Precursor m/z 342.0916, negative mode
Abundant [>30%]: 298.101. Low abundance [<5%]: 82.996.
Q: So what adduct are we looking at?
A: [M-H]-
Q: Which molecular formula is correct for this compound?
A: C17H17N3O3S
Q: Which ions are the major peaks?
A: 298.101 C16H16N3OS-
Q: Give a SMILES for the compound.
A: Cn1c(CCCNC(=O)c2ccc(C(=O)O)s2)nc2ccccc21
Q: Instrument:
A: Bruker timsTOF Pro 2
Q: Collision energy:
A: 20 eV
Q: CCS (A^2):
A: 193.8
